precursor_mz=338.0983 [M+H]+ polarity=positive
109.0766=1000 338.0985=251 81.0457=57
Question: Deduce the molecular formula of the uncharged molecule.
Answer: C14H20BrN5
Question: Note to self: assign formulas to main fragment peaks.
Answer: 109.0766 C6H9N2+; 81.0457 C4H5N2+
Question: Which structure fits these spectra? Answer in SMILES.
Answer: CCn1cc(CN2CCC(n3cc(Br)cn3)CC2)cn1
Question: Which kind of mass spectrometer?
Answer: Bruker timsTOF Pro 2
Question: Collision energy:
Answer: 20 eV
Question: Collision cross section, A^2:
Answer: 172.9
